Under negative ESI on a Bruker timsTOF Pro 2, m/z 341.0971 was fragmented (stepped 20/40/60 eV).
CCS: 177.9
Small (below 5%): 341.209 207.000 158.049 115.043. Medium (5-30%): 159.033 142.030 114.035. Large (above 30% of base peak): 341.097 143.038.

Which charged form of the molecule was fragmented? [M-H]-
PRECURSOR_FORMULA: C18H17N2O3S-
Which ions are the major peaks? 143.038 C9H5NO-, 142.030 C9H4NO-, 114.035 C8H4N-
m/z 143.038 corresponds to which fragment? C9H5NO-
Molecular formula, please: C18H18N2O3S
Calc. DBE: 11
Annotated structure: O=c1ccc2cc(S(=O)(=O)NCCCc3ccccc3)ccc2[nH]1
